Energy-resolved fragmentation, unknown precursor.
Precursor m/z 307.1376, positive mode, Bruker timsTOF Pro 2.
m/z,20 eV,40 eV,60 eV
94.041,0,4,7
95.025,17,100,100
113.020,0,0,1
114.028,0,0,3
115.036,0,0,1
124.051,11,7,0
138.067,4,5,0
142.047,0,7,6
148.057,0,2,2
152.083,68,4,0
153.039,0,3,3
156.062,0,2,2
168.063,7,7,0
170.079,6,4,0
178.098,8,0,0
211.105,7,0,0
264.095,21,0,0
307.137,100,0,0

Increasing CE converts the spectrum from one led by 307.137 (C15H17F2N4O+) to one led by 95.025 (C4H3N2O+).
Adduct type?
[M+H]+
Assigned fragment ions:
264.095 C13H12F2N3O+; 152.083 C7H10N3O+; 124.051 C5H6N3O+; 95.025 C4H3N2O+
Deduce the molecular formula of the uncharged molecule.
C15H16F2N4O
SMILES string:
c1c[nH]nc1C(=O)N1CCCN(c2ccc(F)c(F)c2)CC1
